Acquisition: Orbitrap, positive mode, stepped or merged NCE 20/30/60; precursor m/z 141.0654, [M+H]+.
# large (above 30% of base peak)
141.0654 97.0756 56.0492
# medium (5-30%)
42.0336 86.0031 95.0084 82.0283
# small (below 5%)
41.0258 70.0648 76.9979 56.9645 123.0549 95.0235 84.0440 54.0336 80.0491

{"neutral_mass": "140.0586", "precursor_ion": "C6H9N2O2+", "fragments": "123.0549 C6H7N2O+; 97.0756 C5H9N2+", "neutral_losses": "H2O (water) to 123.0549; CO2 (carbon dioxide) to 97.0756", "formula": "C6H8N2O2", "rdbe": "4", "groups": "carboxylic acid, pyrazole", "smiles": "Cc1nn(C)cc1C(=O)O"}
